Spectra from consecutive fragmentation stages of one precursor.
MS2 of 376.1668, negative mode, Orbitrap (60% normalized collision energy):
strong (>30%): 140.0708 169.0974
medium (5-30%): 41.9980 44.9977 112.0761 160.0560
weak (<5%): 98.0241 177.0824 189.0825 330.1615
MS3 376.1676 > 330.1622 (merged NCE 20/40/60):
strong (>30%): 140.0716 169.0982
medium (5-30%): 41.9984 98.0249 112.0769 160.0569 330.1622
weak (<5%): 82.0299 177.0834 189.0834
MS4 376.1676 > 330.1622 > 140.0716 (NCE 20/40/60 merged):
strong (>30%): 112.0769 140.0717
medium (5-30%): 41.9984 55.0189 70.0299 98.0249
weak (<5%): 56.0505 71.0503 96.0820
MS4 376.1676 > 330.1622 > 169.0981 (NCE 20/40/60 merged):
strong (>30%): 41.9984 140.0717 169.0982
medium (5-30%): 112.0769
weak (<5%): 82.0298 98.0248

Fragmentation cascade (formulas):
C19H23FN3O4- -(CH2O2)-> C18H21FN3O2- -(C11H11FN2)-> C7H10NO2-
C19H23FN3O4- -(CH2O2)-> C18H21FN3O2- -(C10H8FN)-> C8H13N2O2-
Question: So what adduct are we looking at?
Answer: [M+HCOO]-
Question: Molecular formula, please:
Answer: C18H22FN3O2
Question: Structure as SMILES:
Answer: CC(C)NC(=O)C1CC(=O)N(CCc2c[nH]c3ccc(F)cc23)C1
